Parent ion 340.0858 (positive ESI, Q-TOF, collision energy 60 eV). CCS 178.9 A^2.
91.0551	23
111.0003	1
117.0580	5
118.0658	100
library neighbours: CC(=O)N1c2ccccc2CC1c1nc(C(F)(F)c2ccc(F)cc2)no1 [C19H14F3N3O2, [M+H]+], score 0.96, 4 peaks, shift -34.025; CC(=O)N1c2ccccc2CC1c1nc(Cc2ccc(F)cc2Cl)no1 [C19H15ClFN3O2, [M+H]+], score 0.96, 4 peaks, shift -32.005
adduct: [M+H]+
candidate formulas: C13H17ClF3N3S (+0.4 ppm), C17H19Cl2NO2 (-2.2 ppm), C18H14ClN3O2 (+3.2 ppm), C10H18ClN5O4S (+5.1 ppm), C12H15F2NO8 (+5.8 ppm); 88 CHNOPSFCl formulas within 10 ppm
formula: C18H14ClN3O2
fragments: 118.0658 C8H8N+, 117.0580 C8H7N+, 91.0551 C7H7+
smiles: CC(=O)N1c2ccccc2CC1c1nc(-c2cccc(Cl)c2)no1
name: 1-[(2S)-2-[3-(3-chlorophenyl)-1,2,4-oxadiazol-5-yl]-2,3-dihydro-1H-indol-1-yl]ethan-1-one
